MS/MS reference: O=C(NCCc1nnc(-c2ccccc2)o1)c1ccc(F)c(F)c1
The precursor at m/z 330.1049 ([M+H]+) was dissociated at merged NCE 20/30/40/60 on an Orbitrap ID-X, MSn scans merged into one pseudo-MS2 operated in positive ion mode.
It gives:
Peak m/z	rel_int
173.0710	999
145.0760	89
141.0146	114
130.0652	76
119.0603	176
118.0651	67
105.0334	190
104.0494	130
95.0491	270
77.0385	125
55.0178	161
51.0229	93
